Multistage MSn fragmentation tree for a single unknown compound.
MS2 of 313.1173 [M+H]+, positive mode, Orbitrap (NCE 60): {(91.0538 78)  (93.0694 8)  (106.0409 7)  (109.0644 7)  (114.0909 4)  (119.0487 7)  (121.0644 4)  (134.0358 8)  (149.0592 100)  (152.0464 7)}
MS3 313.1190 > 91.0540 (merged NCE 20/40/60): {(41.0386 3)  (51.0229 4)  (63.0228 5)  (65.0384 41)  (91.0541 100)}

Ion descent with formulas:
C17H17N2O4+ -(C10H10N2O4)-> C7H7+
Molecular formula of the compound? C17H16N2O4. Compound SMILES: COc1c(C)cccc1C(=O)Nc1ccc2c(c1)NC(=O)CO2.
